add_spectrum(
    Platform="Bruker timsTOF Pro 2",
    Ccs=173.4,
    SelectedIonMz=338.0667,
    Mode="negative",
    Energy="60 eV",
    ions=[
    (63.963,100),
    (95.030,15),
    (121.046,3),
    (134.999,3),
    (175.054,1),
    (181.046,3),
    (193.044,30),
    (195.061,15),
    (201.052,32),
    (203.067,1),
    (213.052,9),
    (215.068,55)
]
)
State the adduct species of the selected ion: [M-H]-. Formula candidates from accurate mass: C16H15F2NO3S (-0.3 ppm), C14H10ClN9 (-2.3 ppm), C10H11FN9O2P (-5.2 ppm); 88 CHNOPSFCl formulas within 10 ppm. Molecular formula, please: C16H15F2NO3S. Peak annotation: 201.052 C13H7F2-; 134.999 C3H5NO3S-; 95.030 C6H4F-; 63.963 O2S-. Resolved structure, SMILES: CNC(=O)CS(=O)(=O)C(c1ccc(F)cc1)c1ccc(F)cc1.
